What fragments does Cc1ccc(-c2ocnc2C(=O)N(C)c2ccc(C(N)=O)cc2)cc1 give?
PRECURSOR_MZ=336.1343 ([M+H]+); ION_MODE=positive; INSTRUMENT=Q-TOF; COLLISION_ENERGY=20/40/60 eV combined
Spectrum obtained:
mz: [77.0391, 91.0548, 103.0546, 119.0495, 130.0656, 134.0605, 158.0605, 186.0555]
ab: [5, 13, 27, 31, 46, 31, 27, 100]
Ion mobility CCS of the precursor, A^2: 171.0
